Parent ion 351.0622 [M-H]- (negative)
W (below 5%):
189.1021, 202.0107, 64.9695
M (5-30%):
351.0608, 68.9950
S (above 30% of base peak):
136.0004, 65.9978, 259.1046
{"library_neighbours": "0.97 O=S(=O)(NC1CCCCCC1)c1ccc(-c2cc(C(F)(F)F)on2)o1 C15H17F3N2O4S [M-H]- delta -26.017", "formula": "C13H15F3N2O4S", "fragments": "136.0004 C4HF3NO-, 68.9950 CF3-, 65.9978 C3NO-", "smiles": "CC(C)CCNS(=O)(=O)c1ccc(-c2cc(C(F)(F)F)on2)o1", "name": "N-(3-METHYLBUTYL)-5-[5-(TRIFLUOROMETHYL)-1,2-OXAZOL-3-YL]FURAN-2-SULFONAMIDE", "instrument": "Orbitrap ID-X", "collision_energy": "stepped or merged NCE 20/30/60"}
